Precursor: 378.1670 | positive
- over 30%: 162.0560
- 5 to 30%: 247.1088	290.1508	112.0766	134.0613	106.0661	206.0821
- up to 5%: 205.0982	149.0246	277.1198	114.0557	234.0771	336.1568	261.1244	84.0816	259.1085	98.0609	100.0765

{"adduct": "[M+H]+", "neutral_mass": "377.1587", "candidate_formulas": "C18H23N3O6 (+2.8 ppm), C12H25F2N3O8 (-3.3 ppm), C13H24ClN7O4 (+5.0 ppm), C13H27ClF3N5S (-8.1 ppm); 87 CHNOPSFCl formulas within 10 ppm", "formula": "C18H23N3O6", "fragments": "290.1508 C15H20N3O3+, 247.1088 C13H15N2O3+, 206.0821 C11H12NO3+, 205.0982 C11H13N2O2+, 162.0560 C9H8NO2+, 134.0613 C8H8NO+, 112.0766 C6H10NO+, 106.0661 C7H8N+", "smiles": "CNC(=O)c1cccc(C(=O)N2CCOC(CN(CC(=O)O)C(C)=O)C2)c1", "instrument": "Bruker timsTOF Pro 2", "collision_energy": "40 eV", "ccs": "185.2"}
